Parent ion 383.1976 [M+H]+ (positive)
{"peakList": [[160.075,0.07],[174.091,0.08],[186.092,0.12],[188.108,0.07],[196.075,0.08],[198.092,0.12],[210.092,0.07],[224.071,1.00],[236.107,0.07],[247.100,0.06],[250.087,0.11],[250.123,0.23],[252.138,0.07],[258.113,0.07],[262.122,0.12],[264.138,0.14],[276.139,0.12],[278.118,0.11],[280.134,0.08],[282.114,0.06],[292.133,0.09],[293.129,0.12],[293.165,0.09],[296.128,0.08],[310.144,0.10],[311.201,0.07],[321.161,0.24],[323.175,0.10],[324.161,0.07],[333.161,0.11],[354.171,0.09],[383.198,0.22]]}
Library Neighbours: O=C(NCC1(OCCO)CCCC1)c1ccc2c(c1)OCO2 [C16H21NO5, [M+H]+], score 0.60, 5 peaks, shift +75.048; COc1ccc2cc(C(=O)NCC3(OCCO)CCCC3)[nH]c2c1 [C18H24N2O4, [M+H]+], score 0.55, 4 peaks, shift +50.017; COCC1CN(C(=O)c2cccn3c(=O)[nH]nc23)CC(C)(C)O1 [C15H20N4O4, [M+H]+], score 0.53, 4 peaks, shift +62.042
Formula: C22H26N2O4
Rdbe: 11
Smiles: C1CN2CC(=CC)C3CC2C2=Nc4ccc(OC)cc4C12C3(CO)C(=O)OC
Name: Nerbobscurine
Instrument: Orbitrap ID-X
Collision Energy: 45% (normalized)
